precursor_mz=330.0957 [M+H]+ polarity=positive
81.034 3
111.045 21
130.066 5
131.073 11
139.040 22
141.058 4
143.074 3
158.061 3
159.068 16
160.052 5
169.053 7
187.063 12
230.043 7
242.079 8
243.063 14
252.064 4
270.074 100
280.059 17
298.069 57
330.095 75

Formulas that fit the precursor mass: C18H16FNO2S (-0.5 ppm), C15H14F3NO4 (+2.8 ppm), C10H15ClF3N5O2 (+5.4 ppm), C8H20ClN7OS2 (+7.6 ppm); 66 CHNOPSFCl formulas within 10 ppm. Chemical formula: C15H14F3NO4. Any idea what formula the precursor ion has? C15H15F3NO4+. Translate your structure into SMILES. c1(OCC(F)(F)F)cccc(NC(=O)c2ccc(COC)o2)c1. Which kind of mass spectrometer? Bruker timsTOF Pro 2. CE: 20/40/60 eV combined. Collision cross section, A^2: 176.0.
